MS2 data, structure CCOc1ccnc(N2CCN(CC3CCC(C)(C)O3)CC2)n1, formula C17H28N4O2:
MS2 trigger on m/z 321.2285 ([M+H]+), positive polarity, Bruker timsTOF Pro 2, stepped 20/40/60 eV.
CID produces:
95.0246 3
95.0858 3
96.0447 3
138.0668 56
156.1387 4
164.0824 21
166.0980 37
192.1132 4
321.2289 100
CCS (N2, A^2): 182.9
